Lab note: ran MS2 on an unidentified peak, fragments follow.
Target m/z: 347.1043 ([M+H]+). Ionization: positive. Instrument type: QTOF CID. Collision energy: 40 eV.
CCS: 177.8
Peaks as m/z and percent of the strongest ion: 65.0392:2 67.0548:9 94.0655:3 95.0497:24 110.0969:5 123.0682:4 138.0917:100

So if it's [M+H]+, the molecule itself is 347.1043 - 1.0073 = 346.0970 Da.
Taking C15H17F3N2O2S from the 102 candidates at 10 ppm (+2.1 ppm error, RDBE 7).
Main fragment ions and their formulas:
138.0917 C8H12NO+, loss of C7H6F3NOS
123.0682 C7H9NO+, loss of C8H9F3NOS
110.0969 C7H12N+, loss of C8H6F3NO2S
95.0497 C6H7O+, loss of C9H11F3N2OS
67.0548 C5H7+, loss of C10H11F3N2O2S
Here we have 4-methyl-N-(2-{[oxo(phenyl)(trifluoromethyl)-lambda6-sulfanylidene]amino}ethyl)pent-2-ynamide, C15H17F3N2O2S, whose SMILES is CC(C)C#CC(=O)NCCN=S(=O)(c1ccccc1)C(F)(F)F.
